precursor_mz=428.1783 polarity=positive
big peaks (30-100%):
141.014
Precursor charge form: [M+H]+
Exact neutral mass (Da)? 427.1707
Formula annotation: C23H23F2N3O3
Interpreted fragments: 141.014 C7H3F2O+
Detected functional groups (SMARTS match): amide; benzene ring; pyrrolidine; aryl fluoride
Structure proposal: CC(=O)Nc1ccc2c(c1)CN(C(=O)c1c(F)cccc1F)C(C(=O)N1CCCC1)C2
Name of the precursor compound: N-[2-(2,6-DIFLUOROBENZOYL)-3-(PYRROLIDINE-1-CARBONYL)-1,2,3,4-TETRAHYDROISOQUINOLIN-7-YL]ACETAMIDE
Instrument: Orbitrap ID-X
Which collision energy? NCE 60%
